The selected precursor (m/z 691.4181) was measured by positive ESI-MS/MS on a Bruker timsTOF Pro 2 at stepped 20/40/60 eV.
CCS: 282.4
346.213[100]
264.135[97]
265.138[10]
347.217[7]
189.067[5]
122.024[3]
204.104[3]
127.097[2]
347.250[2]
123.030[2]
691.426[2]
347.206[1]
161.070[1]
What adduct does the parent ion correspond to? [2M+H]+. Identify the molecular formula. C19H27N3O3. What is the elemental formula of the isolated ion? C38H55N6O6+. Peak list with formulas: 346.213 C19H28N3O3+, 264.135 C13H18N3O3+, 189.067 C10H9N2O2+. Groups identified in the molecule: amide; tertiary amine; pyridine; morpholine; pyrrolidine. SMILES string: CN1CCOC2CN(C(=O)c3ccnc(OC4CCCCC4)c3)CC21.
